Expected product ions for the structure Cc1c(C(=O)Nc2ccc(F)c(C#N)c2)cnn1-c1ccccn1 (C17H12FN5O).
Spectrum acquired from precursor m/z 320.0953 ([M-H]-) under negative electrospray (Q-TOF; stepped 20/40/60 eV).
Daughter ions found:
MAJOR [>30%]	320.0953 [C17H11FN5O-]	135.0369 [C7H4FN2-]
MODERATE [5-30%]	158.0723 [C9H8N3-]	93.0454 [C5H5N2-]
MINOR [<5%]	212.0625	184.0511 [C10H6N3O-]	161.0155 [C8H2FN2O-]	117.0466	108.0252 [C6H3FN-]
CCS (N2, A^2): 176.7
